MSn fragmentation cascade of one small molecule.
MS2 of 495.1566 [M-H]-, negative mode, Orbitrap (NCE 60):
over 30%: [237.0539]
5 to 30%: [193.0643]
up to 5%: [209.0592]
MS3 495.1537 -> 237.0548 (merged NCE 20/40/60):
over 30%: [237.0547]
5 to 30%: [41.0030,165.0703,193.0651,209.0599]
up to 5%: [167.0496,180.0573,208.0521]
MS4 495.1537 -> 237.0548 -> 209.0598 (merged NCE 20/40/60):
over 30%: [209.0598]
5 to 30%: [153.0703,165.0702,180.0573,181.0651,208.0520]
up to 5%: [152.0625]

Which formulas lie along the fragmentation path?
C29H23N2O6- -(C14H14N2O3)-> C15H9O3- -(CO)-> C14H9O2-
Question: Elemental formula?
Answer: C29H24N2O6
Question: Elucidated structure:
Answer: CC(Oc1ccc2c(-c3ccccc3)cc(=O)oc2c1)C(=O)NC(Cc1c[nH]c2ccccc12)C(=O)O
Question: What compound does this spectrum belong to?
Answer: EiM07-19711
